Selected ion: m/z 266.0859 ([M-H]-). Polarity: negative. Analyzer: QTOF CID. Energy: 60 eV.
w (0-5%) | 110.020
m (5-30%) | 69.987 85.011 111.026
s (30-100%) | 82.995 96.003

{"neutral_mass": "267.0929", "precursor_ion": "C13H16NO3S-", "fragments": "111.026 C6H7S-; 96.003 C5H4S-; 85.011 C4H5S-; 82.995 C4H3S-", "formula": "C13H17NO3S", "rdbe": "6", "groups": "carboxylic acid; amide; pyrrolidine; thiophene", "smiles": "CCc1ccsc1C(=O)N1CCC(C)(C(=O)O)C1", "name": "1-(3-ethylthiophene-2-carbonyl)-3-methylpyrrolidine-3-carboxylic acid"}
